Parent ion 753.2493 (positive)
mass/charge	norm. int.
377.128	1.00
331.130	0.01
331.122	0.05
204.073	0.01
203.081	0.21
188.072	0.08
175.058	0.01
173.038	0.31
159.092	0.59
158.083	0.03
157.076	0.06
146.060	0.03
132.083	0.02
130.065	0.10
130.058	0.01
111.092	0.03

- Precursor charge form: [2M+H]+
- Which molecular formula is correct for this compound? C17H20N4O4S
- Can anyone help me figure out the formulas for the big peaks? 377.128 C17H21N4O4S+, 173.038 C6H9N2O2S+, 159.092 C10H11N2+
- Elucidated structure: C(Cc1c[nH]c2ccccc12)(NS(=O)(=O)c1c(C)nn(C)c1C)C(=O)O
- Instrument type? Bruker timsTOF Pro 2
- Which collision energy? stepped 20/40/60 eV
- CCS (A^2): 248.3
